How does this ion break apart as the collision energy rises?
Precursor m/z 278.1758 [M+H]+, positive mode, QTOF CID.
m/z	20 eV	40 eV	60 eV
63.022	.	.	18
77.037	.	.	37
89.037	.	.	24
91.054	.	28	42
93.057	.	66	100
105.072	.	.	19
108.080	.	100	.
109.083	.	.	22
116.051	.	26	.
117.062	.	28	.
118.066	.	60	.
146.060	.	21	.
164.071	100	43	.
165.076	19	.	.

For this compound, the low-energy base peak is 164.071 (C9H10NO2+) and the high-energy base peak is 93.057 (C6H7N+).
Fragments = 164.071 C9H10NO2+; 146.060 C9H8NO+; 118.066 C8H8N+; 116.051 C8H6N+; 108.080 C7H10N+; 105.072 C8H9+; 93.057 C6H7N+; 91.054 C7H7+
Formula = C16H23NO3
Smiles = C(=O)(CO)Nc1cccc(COC2CCCC(C)C2)c1
Name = 2-hydroxy-N-(3-{[(3-methylcyclohexyl)oxy]methyl}phenyl)acetamide
